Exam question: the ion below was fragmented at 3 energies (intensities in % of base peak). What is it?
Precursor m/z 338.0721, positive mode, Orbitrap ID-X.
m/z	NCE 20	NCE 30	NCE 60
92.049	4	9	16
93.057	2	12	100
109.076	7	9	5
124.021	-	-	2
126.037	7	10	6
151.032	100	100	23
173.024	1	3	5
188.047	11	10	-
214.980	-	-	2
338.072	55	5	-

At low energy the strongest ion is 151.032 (C7H7N2S+), but at high energy 93.057 (C6H7N+) outgrows it.
1. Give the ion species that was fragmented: [M+H]+
2. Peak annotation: 188.047 C8H11ClNO2+; 151.032 C7H7N2S+; 93.057 C6H7N+; 92.049 C6H6N+
3. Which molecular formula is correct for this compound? C15H16ClN3O2S
4. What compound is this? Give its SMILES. COc1cc(NC(=S)NCc2cccnc2)c(OC)cc1Cl
